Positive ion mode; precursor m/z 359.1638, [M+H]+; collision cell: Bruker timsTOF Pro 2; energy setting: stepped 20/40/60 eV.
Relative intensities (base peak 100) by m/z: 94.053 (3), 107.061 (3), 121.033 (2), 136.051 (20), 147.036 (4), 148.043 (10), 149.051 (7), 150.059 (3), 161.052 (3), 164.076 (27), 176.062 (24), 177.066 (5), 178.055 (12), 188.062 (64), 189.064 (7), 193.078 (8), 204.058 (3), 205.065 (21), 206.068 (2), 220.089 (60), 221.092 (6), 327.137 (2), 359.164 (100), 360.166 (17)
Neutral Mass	358.1554
Fragments	220.089 C11H11FN3O+; 188.062 C10H7FN3+; 176.062 C9H7FN3+; 148.043 C8H5FN2+; 136.051 C6H6N3O+
Formula	C17H19FN6O2
Rdbe	11
Smiles	C1(OC)CC(c2n[nH]c(=O)n2CC)N(c2ncnc3ccc(F)cc23)C1
